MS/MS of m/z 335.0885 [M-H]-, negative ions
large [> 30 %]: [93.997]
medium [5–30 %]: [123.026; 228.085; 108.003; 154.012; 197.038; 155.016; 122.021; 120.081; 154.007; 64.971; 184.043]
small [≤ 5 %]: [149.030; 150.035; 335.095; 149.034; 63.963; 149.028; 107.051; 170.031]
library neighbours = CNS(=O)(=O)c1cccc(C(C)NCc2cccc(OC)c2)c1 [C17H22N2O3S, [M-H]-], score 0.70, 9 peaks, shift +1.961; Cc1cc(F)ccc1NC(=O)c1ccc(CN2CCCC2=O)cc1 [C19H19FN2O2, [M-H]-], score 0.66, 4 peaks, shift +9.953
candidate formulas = C12H20ClF3O5 (+1.9 ppm), C16H20N2O2S2 (-2.5 ppm), C13H21FN2O3S2 (-5.9 ppm), C11H18ClFN6OS (+6.7 ppm), C10H18Cl2N8O (-6.8 ppm); 94 CHNOPSFCl formulas within 10 ppm
formula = C16H20N2O2S2
rdbe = 8
smiles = CNS(=O)(=O)c1cccc(CNCc2ccc(SC)cc2)c1
instrument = Bruker timsTOF Pro 2
collision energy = 40 eV
ccs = 178.0
